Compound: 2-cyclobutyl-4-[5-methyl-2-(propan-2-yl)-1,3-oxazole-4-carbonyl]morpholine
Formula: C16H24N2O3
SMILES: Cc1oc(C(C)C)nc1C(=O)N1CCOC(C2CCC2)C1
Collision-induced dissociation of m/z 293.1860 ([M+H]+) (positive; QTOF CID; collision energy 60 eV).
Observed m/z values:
110.025   100 <C5H4NO2+>
110.061   87 <C6H8NO+>
82.066   76 <C5H8N+>
124.077   46 <C7H10NO+>
152.071   46 <C8H10NO2+>
68.014   35 <C3H2NO+>
96.082   24 <C6H10N+>
109.041   18 <C5H5N2O+>
